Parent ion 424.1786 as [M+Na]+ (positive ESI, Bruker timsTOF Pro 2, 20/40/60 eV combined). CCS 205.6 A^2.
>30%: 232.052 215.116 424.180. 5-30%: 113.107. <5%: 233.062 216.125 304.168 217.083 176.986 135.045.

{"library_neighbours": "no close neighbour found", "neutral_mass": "401.1885", "formula": "C20H27N5O2S", "smiles": "O=C(Nc1nnc(C2CCCCC2)s1)N1CCN(Cc2cccc(O)c2)CC1"}
